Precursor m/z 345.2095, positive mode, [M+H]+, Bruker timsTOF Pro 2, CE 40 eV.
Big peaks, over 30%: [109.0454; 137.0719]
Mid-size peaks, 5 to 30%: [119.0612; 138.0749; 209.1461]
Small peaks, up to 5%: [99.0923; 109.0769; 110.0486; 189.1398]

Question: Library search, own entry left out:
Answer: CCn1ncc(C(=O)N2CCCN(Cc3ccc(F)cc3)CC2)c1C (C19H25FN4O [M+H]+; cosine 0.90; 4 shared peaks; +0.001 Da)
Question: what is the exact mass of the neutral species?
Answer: 344.2012
Question: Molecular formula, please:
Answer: C19H25FN4O
Question: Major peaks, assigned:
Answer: 209.1461 C12H18FN2+, 137.0719 C7H9N2O+, 109.0454 C7H6F+
Question: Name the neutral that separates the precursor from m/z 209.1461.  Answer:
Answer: C7H8N2O
Question: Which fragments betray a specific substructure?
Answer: 109.0454 = fluorobenzyl
Question: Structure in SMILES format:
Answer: CCCc1[nH]ncc1C(=O)N1CCCN(Cc2ccc(F)cc2)CC1
